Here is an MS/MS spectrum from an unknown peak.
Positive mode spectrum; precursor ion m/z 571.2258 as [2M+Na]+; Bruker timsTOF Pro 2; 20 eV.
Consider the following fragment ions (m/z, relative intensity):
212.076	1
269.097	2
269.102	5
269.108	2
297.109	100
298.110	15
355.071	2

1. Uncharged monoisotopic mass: 274.1178
2. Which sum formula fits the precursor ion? C24H28N12NaO4+
3. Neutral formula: C12H14N6O2
4. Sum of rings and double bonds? 9
5. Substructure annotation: amide, imide, urea, benzene ring
6. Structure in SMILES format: CNC(=O)NC(=O)CCn1nnc(-c2ccccc2)n1
7. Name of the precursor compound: 3-methyl-1-[3-(5-phenyl-2H-1,2,3,4-tetrazol-2-yl)propanoyl]urea
